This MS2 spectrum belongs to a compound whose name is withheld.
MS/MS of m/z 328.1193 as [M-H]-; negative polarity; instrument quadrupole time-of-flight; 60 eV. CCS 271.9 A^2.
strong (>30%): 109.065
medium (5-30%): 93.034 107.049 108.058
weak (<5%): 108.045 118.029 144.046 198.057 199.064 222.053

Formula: C18H19NO5
Groups: carboxylic acid; amide; benzene ring; furan
Smiles: CCc1oc(C(=O)NC(C(=O)O)c2ccc3c(c2)CCO3)cc1C
